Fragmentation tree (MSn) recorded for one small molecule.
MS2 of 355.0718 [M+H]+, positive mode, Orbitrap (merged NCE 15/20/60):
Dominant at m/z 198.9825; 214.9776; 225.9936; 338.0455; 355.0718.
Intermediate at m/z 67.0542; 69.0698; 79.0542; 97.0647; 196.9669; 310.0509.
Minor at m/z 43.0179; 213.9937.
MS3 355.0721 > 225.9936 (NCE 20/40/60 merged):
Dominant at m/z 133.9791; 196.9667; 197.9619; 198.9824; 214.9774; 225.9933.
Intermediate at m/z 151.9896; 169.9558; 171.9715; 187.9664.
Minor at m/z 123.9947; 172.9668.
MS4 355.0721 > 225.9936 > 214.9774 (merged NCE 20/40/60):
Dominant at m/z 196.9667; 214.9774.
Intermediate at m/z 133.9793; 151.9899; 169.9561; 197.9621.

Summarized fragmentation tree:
C15H17Cl2N4O2+ -(C6H11NO2)-> C9H6Cl2N3+
Q: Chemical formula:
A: C15H16Cl2N4O2
Q: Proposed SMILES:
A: n1cc(NCC2(C(N)=O)CCOCC2)nc2cc(Cl)c(Cl)cc12
